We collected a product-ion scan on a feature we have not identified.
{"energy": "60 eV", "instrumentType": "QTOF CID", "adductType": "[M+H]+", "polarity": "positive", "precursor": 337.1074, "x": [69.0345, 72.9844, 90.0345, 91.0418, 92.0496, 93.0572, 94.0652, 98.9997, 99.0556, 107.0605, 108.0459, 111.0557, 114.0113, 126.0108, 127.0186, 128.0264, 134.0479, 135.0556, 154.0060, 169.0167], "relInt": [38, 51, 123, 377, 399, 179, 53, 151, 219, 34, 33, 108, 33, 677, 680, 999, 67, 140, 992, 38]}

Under [M+H]+, neutral M equals 337.1074 - 1.0073 = 336.1001 Da.
Taking C15H17ClN4O3 from the 94 candidates at 10 ppm (+3.6 ppm error, RDBE 9).
Explained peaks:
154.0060 C7H5ClNO+, loss of C8H13N3O2
135.0556 C7H7N2O+, loss of C8H11ClN2O2
128.0264 C6H7ClN+, loss of C9H11N3O3
126.0108 C6H5ClN+, loss of C9H13N3O3
99.0556 C4H7N2O+, loss of C11H11ClN2O2
93.0572 C6H7N+, loss of C9H11ClN3O3
92.0496 C6H6N+, loss of C9H12ClN3O3
91.0418 C6H5N+, loss of C9H13ClN3O3
90.0345 C6H4N+, loss of C9H14ClN3O3
Taken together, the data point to Clc1cnccc1CC(=O)NC1COCC1Oc1cnn(C)c1 (C15H17ClN4O3).
